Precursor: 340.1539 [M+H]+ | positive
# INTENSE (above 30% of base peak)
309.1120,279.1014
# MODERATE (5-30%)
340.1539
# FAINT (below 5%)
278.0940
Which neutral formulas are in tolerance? C20H21NO4 (-1.3 ppm), C14H30NO2PS2 (+3.1 ppm), C13H18FN7O3 (+3.3 ppm); 25 CHNOPSFCl formulas within 5 ppm. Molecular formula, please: C20H21NO4. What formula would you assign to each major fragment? 309.1120 C19H17O4+; 279.1014 C18H15O3+. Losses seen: CH5N (methylamine) to 309.1120. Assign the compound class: Alkaloids and derivatives > Aporphines. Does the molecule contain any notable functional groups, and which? methoxy, tertiary amine, benzene ring. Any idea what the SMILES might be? COc1cc2c(cc1OC)-c1c3c(cc4c1C(C2)N(C)CC4)OCO3. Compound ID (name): L-dicentrine. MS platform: Orbitrap ID-X. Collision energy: NCE 20.
